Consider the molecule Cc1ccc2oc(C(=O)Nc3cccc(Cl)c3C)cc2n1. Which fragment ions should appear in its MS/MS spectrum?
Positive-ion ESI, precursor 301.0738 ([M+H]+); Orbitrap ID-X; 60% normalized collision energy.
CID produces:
large (30-100%): 134.060 [C8H8NO+]. medium (5-30%): 79.054 106.065 [C7H8N+] 124.076 104.049 [C7H6N+] 133.052 95.049. small (0-5%): 122.060.
